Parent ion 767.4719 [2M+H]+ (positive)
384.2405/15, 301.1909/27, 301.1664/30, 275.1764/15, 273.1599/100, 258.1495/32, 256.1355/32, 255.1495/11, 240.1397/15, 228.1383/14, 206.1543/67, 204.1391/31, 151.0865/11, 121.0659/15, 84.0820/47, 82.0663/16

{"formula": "C21H29N5O2", "fragments": "384.2405 C21H30N5O2+, 301.1664 C16H21N4O2+, 206.1543 C13H20NO+, 204.1391 C13H18NO+, 121.0659 C8H9O+, 84.0820 C5H10N+, 82.0663 C5H8N+", "smiles": "COc1ccc(CC2CCCCN2C(=O)c2cn(C3CCNCC3)nn2)cc1", "name": "2-[(4-methoxyphenyl)methyl]-1-[1-(piperidin-4-yl)-1H-1,2,3-triazole-4-carbonyl]piperidine", "instrument": "Bruker timsTOF Pro 2", "collision_energy": "60 eV", "ccs": "280.1"}
